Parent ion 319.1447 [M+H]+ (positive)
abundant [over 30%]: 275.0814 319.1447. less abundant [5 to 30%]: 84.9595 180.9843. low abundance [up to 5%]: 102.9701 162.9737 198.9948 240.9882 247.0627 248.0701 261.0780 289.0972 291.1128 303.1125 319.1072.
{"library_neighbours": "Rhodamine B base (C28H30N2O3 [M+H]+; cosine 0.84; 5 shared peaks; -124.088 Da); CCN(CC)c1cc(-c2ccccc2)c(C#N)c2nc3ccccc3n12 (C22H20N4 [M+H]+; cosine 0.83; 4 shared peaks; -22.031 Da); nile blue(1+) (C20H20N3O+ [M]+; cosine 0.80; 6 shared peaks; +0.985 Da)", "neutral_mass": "318.1368", "formula": "C20H18N2O2", "fragments": "289.0972 C18H13N2O2+; 275.0814 C17H11N2O2+", "rdbe": "13", "name": "Nile red", "smiles": "CCN(CC)c1ccc2nc3c4ccccc4c(=O)cc-3oc2c1", "instrument": "Orbitrap ID-X", "collision_energy": "stepped or merged NCE 20/60"}
